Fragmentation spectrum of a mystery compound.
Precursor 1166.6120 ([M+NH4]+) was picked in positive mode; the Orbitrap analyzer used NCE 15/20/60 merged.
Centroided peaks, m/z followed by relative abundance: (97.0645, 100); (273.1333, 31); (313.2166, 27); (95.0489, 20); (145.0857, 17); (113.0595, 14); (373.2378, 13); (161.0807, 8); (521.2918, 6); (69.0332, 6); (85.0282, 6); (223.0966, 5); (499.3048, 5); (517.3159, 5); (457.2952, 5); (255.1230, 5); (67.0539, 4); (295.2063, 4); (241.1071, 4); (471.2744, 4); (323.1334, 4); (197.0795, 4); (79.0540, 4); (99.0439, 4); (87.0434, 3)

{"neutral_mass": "1148.5767", "fragments": "521.2918 C32H41O6+, 373.2378 C23H33O4+, 69.0332 C4H5O+", "formula": "C59H88O22", "class": "Steroidal glycosides", "groups": "ester, alcohol, methoxy, glycoside, benzene ring, steroid-type tetracycle", "smiles": "C1(O)C(O)C(CO)OC(OC2C(C)OC(OC3C(C)OC(OC4C(C)OC(OC5CCC6(C)C(=CCC7C6C(OC(C)=O)C(OC(=O)C=Cc6ccccc6)C6(C)C(C(C)O)CCC76O)C5)CC4OC)CC3OC)C(O)C2OC)C1O"}
